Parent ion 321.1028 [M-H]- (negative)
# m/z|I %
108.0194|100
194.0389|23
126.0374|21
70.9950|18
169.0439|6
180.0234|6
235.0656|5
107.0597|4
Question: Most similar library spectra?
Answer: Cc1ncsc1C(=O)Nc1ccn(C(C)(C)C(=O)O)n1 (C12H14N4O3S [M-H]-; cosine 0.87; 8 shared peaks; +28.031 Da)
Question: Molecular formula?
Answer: C14H18N4O3S
Question: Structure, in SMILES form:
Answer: CCc1nc(C)c(C(=O)Nc2ccn(C(C)(C)C(=O)O)n2)s1
Question: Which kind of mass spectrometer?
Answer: Bruker timsTOF Pro 2
Question: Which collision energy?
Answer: 40 eV
Question: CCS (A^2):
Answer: 194.1
